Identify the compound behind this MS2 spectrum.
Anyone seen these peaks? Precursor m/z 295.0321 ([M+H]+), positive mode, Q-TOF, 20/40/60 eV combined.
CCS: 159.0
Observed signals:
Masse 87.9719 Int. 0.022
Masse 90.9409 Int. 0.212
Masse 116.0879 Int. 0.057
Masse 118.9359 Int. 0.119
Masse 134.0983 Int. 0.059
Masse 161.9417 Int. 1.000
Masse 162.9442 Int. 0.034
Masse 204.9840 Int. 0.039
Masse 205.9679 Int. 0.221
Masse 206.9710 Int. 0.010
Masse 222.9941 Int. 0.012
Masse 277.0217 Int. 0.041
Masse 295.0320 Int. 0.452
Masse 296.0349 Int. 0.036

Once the [M+H]+ adduct is accounted for, M = 295.0321 - 1.0073 = 294.0248 Da.
Taking C10H12ClFN2O3S from the 76 candidates at 10 ppm (+2.4 ppm error, RDBE 5).
Fragment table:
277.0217 C10H11ClFN2O2S+, loss of water (H2O)
205.9679 C6H5ClNO3S+, loss of C4H8FN
134.0983 C6H13FNO+, loss of C4ClNO2S
116.0879 C6H11FN+, loss of C4H2ClNO3S
Likely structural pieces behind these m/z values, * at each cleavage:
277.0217 *c1nsc(C(=O)N2CCOC(CCF)C2)c1Cl
134.0983 *N1CCOC(CCF)C1
The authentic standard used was 4-chloro-5-[2-(2-fluoroethyl)morpholine-4-carbonyl]-1,2-thiazol-3-ol, C10H12ClFN2O3S, SMILES O=C(c1snc(O)c1Cl)N1CCOC(CCF)C1.
